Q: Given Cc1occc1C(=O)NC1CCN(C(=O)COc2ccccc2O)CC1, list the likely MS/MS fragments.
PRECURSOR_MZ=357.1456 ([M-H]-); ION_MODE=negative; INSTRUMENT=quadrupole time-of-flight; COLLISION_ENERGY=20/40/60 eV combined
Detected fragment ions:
mz|Abundance [%]
81.0343|3
93.0343|3
108.0217|35
121.0296|7
149.0245|49
207.1142|28
249.1248|7
275.1040|7
357.1455|100
CCS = 183.0
